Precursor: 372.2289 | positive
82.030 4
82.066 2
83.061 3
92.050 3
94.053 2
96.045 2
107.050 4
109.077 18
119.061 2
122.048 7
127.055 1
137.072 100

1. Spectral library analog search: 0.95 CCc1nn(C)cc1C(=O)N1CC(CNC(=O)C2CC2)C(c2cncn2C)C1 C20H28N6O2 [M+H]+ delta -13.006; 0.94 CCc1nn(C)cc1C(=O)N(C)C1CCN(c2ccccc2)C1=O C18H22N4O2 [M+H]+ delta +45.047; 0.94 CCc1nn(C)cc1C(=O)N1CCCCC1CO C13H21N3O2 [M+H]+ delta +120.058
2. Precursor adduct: [M+H]+
3. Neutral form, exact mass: 371.2209
4. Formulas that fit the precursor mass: C21H29N3O3 (+2.0 ppm), C19H34NO4P (-2.5 ppm), C21H29F4N (-5.4 ppm), C16H35FNO5P (-5.6 ppm), C11H33N9OS2 (-9.0 ppm); 42 CHNOPSFCl formulas within 10 ppm
5. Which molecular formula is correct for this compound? C21H29N3O3
6. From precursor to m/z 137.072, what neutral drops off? C14H21NO2
7. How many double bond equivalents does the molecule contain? 9
8. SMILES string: CCOc1ccc(C2(CNC(=O)c3cn(C)nc3CC)CCOCC2)cc1
9. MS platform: Bruker timsTOF Pro 2
10. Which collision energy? 60 eV
11. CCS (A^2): 194.5
